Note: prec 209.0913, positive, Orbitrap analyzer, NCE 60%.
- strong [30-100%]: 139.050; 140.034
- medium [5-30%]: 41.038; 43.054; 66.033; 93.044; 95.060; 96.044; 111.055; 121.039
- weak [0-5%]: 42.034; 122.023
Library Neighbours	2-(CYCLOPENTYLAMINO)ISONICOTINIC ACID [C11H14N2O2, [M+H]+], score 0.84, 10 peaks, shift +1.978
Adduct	[M+H]+
Candidate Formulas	C5H13ClN6O (+0.4 ppm), C8H14F2N2S (-2.7 ppm), C10H12N2O3 (-3.7 ppm), C10H15ClF2 (+4.8 ppm)
Formula	C10H12N2O3
Precursor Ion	C10H13N2O3+
Smiles	CC(C)C(=O)Nc1cc(C(=O)O)ccn1
Name	2-isobutyramidoisonicotinic acid
